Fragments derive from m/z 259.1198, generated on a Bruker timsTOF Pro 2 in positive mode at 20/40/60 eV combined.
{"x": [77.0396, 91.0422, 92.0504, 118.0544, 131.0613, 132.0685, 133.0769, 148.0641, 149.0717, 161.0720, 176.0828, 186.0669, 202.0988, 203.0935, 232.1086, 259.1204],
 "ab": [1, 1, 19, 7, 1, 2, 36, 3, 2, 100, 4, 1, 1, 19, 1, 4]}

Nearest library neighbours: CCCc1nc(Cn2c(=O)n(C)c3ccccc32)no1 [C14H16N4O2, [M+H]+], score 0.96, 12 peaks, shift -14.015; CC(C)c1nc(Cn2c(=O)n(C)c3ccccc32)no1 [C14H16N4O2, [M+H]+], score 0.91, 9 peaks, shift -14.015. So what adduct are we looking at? [M+H]+. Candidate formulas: C13H14N4O2 (+3.3 ppm), C8H15ClN8 (+6.6 ppm), C8H14F4N4O (+8.3 ppm), C12H18O6 (+8.5 ppm); 17 CHNOPSFCl formulas within 10 ppm. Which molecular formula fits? C13H14N4O2. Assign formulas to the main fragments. 203.0935 C10H11N4O+, 161.0720 C9H9N2O+, 148.0641 C8H8N2O+, 133.0769 C8H9N2+, 118.0544 C7H6N2+. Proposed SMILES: CCc1nc(Cn2c(=O)n(C)c3ccccc32)no1. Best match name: 1-[(5-ethyl-1,2,4-oxadiazol-3-yl)methyl]-3-methyl-2,3-dihydro-1H-1,3-benzodiazol-2-one.
